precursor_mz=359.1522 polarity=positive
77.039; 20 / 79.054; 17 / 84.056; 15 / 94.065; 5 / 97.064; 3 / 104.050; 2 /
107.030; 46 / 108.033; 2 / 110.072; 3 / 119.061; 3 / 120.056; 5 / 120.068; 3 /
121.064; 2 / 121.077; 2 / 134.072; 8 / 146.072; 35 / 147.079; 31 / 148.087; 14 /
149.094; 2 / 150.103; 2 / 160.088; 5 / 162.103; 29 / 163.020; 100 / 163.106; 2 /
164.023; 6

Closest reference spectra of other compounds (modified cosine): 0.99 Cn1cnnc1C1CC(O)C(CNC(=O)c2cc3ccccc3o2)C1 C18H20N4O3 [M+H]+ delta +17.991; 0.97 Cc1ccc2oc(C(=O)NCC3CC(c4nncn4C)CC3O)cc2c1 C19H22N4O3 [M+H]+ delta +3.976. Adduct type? [M+H]+. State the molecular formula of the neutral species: C18H19FN4O3. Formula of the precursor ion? C18H20FN4O3+. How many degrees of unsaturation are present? 11. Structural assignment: c1ccc2cc(C(=O)NCC3CC(c4nncn4C)CC3O)oc2c1F. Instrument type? Bruker timsTOF Pro 2. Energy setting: 60 eV. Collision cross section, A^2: 186.9.
